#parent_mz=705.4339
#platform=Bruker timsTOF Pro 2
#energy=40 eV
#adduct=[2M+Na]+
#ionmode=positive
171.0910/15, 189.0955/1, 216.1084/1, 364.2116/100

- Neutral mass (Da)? 341.2216
- Formula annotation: C19H27N5O
- Fragment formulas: 364.2116 C19H27N5NaO+
- 2D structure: CCc1c(NC(=O)NC2CCCc3cccnc32)cnn1CC(C)C
